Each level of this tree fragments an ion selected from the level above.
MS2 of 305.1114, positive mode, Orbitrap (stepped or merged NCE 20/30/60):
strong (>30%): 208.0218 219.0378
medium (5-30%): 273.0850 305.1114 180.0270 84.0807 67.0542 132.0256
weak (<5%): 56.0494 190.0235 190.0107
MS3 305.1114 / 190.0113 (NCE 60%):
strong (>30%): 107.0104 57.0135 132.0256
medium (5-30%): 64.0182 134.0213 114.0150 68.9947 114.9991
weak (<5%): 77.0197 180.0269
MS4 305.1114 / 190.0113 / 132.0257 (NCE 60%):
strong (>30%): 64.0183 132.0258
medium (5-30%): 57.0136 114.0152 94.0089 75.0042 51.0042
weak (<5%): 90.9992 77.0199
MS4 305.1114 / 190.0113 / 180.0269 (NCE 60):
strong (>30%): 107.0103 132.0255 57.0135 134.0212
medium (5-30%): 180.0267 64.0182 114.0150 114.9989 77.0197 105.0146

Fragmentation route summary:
C13H16F3N2O3+, minus C6H13NO gives C7H3F3NO2+
So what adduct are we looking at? [M+H]+. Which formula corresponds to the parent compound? C13H15F3N2O3. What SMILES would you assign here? COC1CCN(C(=O)c2cc(C(F)(F)F)c[nH]c2=O)CC1.
